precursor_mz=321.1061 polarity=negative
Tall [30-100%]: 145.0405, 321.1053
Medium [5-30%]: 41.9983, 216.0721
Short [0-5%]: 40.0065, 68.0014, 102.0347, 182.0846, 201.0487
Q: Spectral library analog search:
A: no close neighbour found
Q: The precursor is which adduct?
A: [M-H]-
Q: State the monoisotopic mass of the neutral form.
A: 322.1140
Q: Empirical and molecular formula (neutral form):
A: C19H18N2OS
Q: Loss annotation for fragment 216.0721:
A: C7H5O
Q: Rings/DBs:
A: 12
Q: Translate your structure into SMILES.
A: Cc1cc(C)c(-c2csc(NC(=O)c3ccccc3)n2)c(C)c1
Q: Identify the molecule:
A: INH6
Q: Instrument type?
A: Orbitrap ID-X, MSn scans merged into one pseudo-MS2
Q: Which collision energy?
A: merged NCE 20/40/45/60
